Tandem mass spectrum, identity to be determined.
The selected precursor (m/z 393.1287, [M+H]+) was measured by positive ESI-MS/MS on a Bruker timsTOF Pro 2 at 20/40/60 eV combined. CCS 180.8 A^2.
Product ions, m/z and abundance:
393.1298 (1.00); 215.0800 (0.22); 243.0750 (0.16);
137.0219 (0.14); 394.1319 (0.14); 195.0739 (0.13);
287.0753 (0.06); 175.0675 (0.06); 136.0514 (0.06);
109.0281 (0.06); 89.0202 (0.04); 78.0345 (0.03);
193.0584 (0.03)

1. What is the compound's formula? C17H15F3N6O2
2. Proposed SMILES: COc1cc(-c2noc(C3(C(F)(F)F)CCN(c4ccccn4)C3)n2)ncn1
3. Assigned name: 4-methoxy-6-{5-[1-(pyridin-2-yl)-3-(trifluoromethyl)pyrrolidin-3-yl]-1,2,4-oxadiazol-3-yl}pyrimidine
